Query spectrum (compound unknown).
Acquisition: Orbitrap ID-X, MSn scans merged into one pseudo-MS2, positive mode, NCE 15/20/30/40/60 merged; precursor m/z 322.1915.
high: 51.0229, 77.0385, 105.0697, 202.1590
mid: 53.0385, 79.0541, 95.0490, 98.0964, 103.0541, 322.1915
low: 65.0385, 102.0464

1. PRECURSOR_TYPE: [M+H]+
2. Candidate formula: C20H23N3O
3. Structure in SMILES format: Cc1ccccc1CN1CCCC(COc2cc(C#N)ccn2)C1
